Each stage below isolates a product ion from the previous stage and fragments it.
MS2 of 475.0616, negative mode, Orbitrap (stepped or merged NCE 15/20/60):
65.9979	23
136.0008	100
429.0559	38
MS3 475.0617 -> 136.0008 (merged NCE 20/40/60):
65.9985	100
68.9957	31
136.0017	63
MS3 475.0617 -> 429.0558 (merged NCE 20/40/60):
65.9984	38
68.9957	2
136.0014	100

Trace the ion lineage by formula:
C19H18F3N2O5S2- -(C15H17NO4S2)-> C4HF3NO-
C19H18F3N2O5S2- -(CH2O2)-> C18H16F3N2O3S2-
{"adduct": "[M+HCOO]-", "formula": "C18H17F3N2O3S2", "smiles": "Cc1sc(-c2cc(C(F)(F)F)on2)cc1S(=O)(=O)NCC(C)c1ccccc1"}
